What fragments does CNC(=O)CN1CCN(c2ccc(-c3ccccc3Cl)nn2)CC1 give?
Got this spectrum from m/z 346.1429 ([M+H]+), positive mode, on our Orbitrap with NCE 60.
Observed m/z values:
major (30-100%): m/z 232.0637 189.0214
moderate (5-30%): m/z 258.0792 206.0481 82.0650 205.0528 66.0337 56.0494 72.0443 80.0494 68.0494 169.0761 230.0482 95.0603 121.0760 218.0480
minor (0-5%): m/z 191.0370 168.0681 139.0057 162.0105
